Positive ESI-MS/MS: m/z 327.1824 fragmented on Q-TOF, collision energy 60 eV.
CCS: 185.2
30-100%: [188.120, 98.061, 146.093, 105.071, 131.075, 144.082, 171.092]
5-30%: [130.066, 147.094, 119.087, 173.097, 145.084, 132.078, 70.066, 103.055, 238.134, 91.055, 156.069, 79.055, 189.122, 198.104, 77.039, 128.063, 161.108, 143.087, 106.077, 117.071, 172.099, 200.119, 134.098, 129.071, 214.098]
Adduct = [M+H]+
Formula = C18H22N4O2
Smiles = CC(=O)N1CCC(C(=O)Nc2cc(-c3cc(C)cc(C)c3)n[nH]2)C1
